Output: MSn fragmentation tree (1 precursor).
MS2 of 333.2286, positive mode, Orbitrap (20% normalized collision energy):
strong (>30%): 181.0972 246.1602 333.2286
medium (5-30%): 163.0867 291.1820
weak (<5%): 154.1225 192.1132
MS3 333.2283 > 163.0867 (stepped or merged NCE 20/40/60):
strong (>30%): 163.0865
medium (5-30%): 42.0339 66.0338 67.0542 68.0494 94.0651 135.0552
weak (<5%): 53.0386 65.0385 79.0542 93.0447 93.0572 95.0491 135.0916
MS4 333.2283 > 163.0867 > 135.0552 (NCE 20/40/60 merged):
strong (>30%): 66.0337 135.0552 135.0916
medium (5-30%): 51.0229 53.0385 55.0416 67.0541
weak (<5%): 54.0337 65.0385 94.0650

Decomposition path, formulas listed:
C18H29N4O2+ -(C9H18N2O)-> C9H11N2O+ -(C2H4)-> C7H7N2O+
ADDUCT: [M+H]+
FORMULA: C18H28N4O2
SMILES: CC1CN(C(=O)c2nn(C)c3c2CCCC3)CC1N1CCOCC1
